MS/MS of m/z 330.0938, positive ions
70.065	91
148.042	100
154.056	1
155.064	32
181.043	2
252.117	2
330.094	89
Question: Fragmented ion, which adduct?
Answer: [M+H]+
Question: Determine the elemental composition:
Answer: C13H19N3O3S2
Question: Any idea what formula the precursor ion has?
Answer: C13H20N3O3S2+
Question: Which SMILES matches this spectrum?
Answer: CS(=O)(=O)N1CCCC1C(=O)Nc1nc2c(s1)CCCC2
Question: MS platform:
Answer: Orbitrap ID-X
Question: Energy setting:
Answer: merged NCE 20/45/60
